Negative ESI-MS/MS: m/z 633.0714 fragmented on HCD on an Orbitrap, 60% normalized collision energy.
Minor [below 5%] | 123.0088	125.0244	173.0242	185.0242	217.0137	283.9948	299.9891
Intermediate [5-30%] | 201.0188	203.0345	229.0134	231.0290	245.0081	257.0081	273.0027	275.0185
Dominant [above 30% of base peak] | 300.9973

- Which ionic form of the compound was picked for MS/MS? [M-H]-
- What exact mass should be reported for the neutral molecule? 634.0806
- Elemental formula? C27H22O18
- Ion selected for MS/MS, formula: C27H21O18-
- Write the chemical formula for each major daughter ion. 125.0244 C6H5O3-; 123.0088 C6H3O3-
- Precursor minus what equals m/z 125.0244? C21H16O15
- Determine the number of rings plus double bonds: 17
- Please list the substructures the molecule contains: ester, lactone, phenol, alcohol, benzene ring
- Structure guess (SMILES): Oc1cc2c(c(O)c1O)-c1c(cc(O)c(O)c1O)C(=O)OC1C(O)C(COC2=O)OC(OC(=O)c2cc(O)c(O)c(O)c2)C1O
- Compound: Corilagin
- Reported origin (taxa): Geranium thunbergii, Punica granatum, Phyllanthus urinaria, Phyllanthus niruri, among others
